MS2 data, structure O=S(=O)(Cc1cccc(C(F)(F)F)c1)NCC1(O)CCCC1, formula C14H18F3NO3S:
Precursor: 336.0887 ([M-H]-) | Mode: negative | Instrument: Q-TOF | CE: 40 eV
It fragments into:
major (30-100%) | 91.9795 [CH2NO2S-] / 238.0094
moderate (5-30%) | 63.9607 [O2S-]
minor (0-5%) | 92.0500
Ion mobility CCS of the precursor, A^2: 190.9
